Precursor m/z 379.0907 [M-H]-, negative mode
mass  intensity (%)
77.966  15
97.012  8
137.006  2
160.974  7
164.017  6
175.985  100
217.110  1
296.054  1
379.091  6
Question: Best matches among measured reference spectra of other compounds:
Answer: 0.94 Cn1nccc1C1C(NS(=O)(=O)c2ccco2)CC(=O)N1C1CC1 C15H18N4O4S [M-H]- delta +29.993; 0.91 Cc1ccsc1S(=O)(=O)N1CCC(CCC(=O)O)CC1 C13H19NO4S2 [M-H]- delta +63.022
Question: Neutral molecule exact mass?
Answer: 380.0977
Question: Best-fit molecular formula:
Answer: C16H20N4O3S2
Question: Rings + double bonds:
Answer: 9
Question: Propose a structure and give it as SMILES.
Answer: Cc1csc(S(=O)(=O)NC2CC(=O)N(C3CC3)C2c2ccnn2C)c1
Question: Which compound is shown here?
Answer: N-[(2R,3R)-1-cyclopropyl-2-(1-methyl-1H-pyrazol-5-yl)-5-oxopyrrolidin-3-yl]-4-methylthiophene-2-sulfonamide
Question: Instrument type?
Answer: Bruker timsTOF Pro 2
Question: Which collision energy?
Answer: 40 eV
Question: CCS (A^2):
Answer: 185.9
